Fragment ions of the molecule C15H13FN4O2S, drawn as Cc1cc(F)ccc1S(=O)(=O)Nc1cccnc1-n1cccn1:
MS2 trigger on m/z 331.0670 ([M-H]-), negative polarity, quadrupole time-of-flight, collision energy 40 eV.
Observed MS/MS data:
          mz    rel. int.   Annotation
     67.0301           23      C3H3N2-
    108.0361           26
    109.0460          409       C7H6F-
    124.0332           36
    125.0413           40
    125.9946           62      C6H3FS-
    127.0028           71      C6H4FS-
    131.0491           65
    132.0568          198
    141.9896           60
    142.9977           37     C6H4FOS-
    154.9974          503     C7H4FOS-
    157.0514          999      C8H5N4-
    158.0597           33
    159.0669          200      C8H7N4-
    171.9987           42
    173.0081          331    C7H6FO2S-
    240.0938          167
    331.0660          519 C15H12FN4O2S-
